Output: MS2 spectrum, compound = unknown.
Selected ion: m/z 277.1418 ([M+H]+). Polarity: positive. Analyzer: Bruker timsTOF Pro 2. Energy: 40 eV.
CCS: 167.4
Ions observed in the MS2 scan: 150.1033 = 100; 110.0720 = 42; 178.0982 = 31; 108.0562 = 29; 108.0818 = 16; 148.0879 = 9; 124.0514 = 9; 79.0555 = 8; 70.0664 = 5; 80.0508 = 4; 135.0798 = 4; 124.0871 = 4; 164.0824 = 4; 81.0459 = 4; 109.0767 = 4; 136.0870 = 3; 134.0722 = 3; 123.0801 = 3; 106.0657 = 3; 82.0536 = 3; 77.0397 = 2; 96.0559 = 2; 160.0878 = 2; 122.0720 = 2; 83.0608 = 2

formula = C12H16N6O2
smiles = Cn1ccc(N2CCCC(n3cc(CO)nn3)C2=O)n1
